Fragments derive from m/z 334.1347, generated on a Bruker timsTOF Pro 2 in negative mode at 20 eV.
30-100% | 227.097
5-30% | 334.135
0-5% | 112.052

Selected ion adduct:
[M-H]-
Which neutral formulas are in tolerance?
C9H20F3N5O5 (+1.0 ppm), C15H21N5O2S (+1.1 ppm), C17H22ClN3O2 (+5.7 ppm), C13H20F3N5S (+8.4 ppm); 46 CHNOPSFCl formulas within 10 ppm
Chemical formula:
C15H21N5O2S
What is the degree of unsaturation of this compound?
8
Structure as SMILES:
C(=O)(c1c[nH]cc1C)N(C)CC(=O)Nc1nnc(CC(C)C)s1
Record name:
2-[N-methyl-1-(4-methyl-1H-pyrrol-3-yl)formamido]-N-[5-(2-methylpropyl)-1,3,4-thiadiazol-2-yl]acetamide
